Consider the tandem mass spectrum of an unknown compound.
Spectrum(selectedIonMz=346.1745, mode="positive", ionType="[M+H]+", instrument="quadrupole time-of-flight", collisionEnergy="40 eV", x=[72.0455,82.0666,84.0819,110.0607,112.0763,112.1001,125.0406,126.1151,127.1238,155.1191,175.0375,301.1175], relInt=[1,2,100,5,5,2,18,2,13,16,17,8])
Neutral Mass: 345.1664
Fragments: 301.1175 C14H16F3N2O2+; 175.0375 C8H6F3O+; 155.1191 C8H15N2O+; 127.1238 C7H15N2+; 84.0819 C5H10N+
Neutral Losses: C2H7N (dimethylamine or ethylamine) to 301.1175
Formula: C16H22F3N3O2
Groups: tertiary amine; urea; benzene ring; piperidine; aryl fluoride
Smiles: CN(C)C1CCCN(C(=O)NCc2ccc(OC(F)F)c(F)c2)C1
